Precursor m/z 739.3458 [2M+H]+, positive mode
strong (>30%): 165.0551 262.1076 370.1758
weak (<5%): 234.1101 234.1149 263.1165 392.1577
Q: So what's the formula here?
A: C20H23N3O4
Q: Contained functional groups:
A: amide, methoxy, benzene ring, pyridine, pyrrolidine
Q: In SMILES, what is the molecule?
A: COc1ccc(C(=O)N2CCCC2C(=O)NCc2cccnc2)c(OC)c1
Q: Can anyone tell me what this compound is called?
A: 1-(2,4-dimethoxybenzoyl)-N-[(pyridin-3-yl)methyl]pyrrolidine-2-carboxamide
Q: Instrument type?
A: Bruker timsTOF Pro 2
Q: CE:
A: 40 eV
Q: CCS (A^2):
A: 262.1
